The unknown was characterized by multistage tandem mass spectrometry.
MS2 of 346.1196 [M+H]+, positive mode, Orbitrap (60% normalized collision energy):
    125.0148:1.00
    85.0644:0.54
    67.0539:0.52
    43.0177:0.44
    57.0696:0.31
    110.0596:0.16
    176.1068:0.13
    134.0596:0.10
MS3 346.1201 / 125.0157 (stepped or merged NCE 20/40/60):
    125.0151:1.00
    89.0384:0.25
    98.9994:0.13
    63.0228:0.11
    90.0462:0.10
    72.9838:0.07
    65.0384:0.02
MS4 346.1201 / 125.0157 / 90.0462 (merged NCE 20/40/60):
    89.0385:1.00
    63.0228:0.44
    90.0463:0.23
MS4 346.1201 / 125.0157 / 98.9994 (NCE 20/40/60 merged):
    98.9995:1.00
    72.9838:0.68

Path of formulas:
C19H21ClNO3+, minus C12H15NO3 gives C7H6Cl+, minus Cl gives C7H6+
C19H21ClNO3+, minus C12H15NO3 gives C7H6Cl+, minus C2H2 gives C5H4Cl+
FORMULA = C19H20ClNO3
SMILES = O=C(Cc1ccc(Cl)cc1)Nc1ccccc1OCC1CCCO1
